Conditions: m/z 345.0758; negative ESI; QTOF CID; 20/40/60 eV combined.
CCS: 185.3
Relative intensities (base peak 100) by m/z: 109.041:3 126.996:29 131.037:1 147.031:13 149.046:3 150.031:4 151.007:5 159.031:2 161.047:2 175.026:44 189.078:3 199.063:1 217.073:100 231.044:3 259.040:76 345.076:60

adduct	[M-H]-
formula	C16H15ClN4O3
smiles	c1(-c2nnc(NC(=O)C(C)(C)Oc3ccc(Cl)cc3)[nH]2)ccoc1
